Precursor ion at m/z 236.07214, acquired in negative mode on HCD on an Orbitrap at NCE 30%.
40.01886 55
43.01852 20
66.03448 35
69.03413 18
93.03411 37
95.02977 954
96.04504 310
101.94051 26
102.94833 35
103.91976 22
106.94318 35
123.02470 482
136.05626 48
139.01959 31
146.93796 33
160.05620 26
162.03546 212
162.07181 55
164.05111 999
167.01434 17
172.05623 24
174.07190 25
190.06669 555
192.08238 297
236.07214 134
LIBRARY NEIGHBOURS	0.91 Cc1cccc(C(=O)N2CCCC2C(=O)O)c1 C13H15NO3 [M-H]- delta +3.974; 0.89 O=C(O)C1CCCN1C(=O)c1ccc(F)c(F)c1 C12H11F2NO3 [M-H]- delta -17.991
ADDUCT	[M-H]-
FORMULA	C12H12FNO3
GROUPS	carboxylic acid; amide; benzene ring; pyrrolidine; aryl fluoride
SMILES	O=C(O)C1CCCN1C(=O)c1ccc(F)cc1
NAME	1-(4-fluorobenzoyl)pyrrolidine-2-carboxylic acid
